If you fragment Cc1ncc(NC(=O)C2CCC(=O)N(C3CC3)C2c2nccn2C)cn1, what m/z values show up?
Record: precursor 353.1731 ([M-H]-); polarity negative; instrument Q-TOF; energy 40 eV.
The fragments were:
69.0348:12[C4H5O-] 81.0458:9[C4H5N2-] 108.0567:100[C5H6N3-] 110.0612:29[C6H8NO-] 135.0931:13[C8H11N2-] 152.0714:5[C8H10NO2-] 160.0877:7[C9H10N3-] 162.0670:70[C8H8N3O-] 204.0777:21[C10H10N3O2-] 242.1021:7 270.1354:7[C14H16N5O-] 353.1731:26[C18H21N6O2-]
